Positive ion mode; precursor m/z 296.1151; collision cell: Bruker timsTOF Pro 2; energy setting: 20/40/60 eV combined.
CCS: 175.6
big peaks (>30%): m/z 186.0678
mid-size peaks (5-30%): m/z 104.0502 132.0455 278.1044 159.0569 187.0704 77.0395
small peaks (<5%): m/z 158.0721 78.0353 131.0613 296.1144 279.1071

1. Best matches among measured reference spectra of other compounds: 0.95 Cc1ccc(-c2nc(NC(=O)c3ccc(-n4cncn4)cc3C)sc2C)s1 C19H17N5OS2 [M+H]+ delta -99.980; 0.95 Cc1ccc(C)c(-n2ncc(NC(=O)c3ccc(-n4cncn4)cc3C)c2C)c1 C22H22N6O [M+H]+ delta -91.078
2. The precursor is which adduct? [M+H]+
3. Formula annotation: C15H13N5O2
4. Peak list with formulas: 278.1044 C15H12N5O+; 186.0678 C10H8N3O+; 132.0455 C8H6NO+; 104.0502 C7H6N+; 77.0395 C6H5+
5. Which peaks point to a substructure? 77.0395 = phenyl
6. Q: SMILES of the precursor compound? O=C(Nc1cnccc1O)c1ccc(-n2cncn2)cc1C
7. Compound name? N-(4-hydroxypyridin-3-yl)-2-methyl-4-(1H-1,2,4-triazol-1-yl)benzamide
